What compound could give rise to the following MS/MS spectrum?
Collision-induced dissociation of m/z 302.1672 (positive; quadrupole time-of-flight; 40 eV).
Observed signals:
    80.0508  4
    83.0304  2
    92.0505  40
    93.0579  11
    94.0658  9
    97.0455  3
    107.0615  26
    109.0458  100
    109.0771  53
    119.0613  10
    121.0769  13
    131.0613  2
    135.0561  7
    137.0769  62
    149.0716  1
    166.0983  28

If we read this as [M+H]+, the neutral should be 302.1672 - 1.0073 = 301.1599 Da.
My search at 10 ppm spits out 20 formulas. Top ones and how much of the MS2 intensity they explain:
C14H21F2N3O2 -0.9 ppm, 99%
C17H20FN3O +2.9 ppm, 99%
C10H17F2N9 +8.1 ppm, 89%
C14H24FN3OS -8.3 ppm, 99%
Coverage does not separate C17H20FN3O from C14H21F2N3O2; the formula is C17H20FN3O (+2.9 ppm, RDBE 9).
Product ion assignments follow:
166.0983 C8H12N3O+, loss of C9H9F
137.0769 C9H10F+, loss of C8H11N3O
135.0561 C7H7N2O+, loss of C10H14FN
109.0458 C7H6F+, loss of C10H15N3O; fluorobenzyl
These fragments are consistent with 2-{[2-(3-fluorophenyl)propan-2-yl]amino}-N-[(pyridin-3-yl)methyl]acetamide, C17H20FN3O (CC(C)(NCC(=O)NCc1cccnc1)c1cccc(F)c1).
